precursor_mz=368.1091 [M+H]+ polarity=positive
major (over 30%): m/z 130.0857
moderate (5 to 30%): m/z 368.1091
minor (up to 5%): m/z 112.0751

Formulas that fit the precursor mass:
C11H13F4N7O3 (+0.6 ppm), C9H15F6N7S (+1.2 ppm), C16H21N3O3S2 (-1.7 ppm), C10H24Cl2FN5O2S (+1.8 ppm); 58 CHNOPSFCl formulas within 5 ppm
Q: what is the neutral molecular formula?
C16H21N3O3S2
Interpreted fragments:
130.0857 C6H12NO2+
Ring/double-bond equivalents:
8
Translate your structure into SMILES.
C(CSc1nc2sc3c(c2c(=O)[nH]1)CCCC3)CC(=O)NCCO
Instrument:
Orbitrap ID-X
Energy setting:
NCE 20%
